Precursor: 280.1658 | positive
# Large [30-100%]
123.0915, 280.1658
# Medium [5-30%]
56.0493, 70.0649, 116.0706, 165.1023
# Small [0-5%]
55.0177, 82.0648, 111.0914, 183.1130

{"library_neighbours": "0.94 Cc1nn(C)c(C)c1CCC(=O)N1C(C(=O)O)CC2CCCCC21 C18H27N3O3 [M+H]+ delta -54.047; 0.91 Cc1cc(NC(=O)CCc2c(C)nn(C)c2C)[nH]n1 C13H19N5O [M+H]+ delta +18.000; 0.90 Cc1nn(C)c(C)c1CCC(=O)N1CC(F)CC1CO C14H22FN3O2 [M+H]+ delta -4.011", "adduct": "[M+H]+", "formula": "C14H21N3O3", "diagnostic_ions": "70.0649 = pyrrolinium (proline/pyrrolidine immonium)", "groups": "carboxylic acid, amide, pyrrolidine, pyrazole", "smiles": "Cc1nn(C)c(C)c1CCC(=O)N1CCCC1C(=O)O", "instrument": "Orbitrap ID-X", "collision_energy": "merged NCE 20/30/60"}
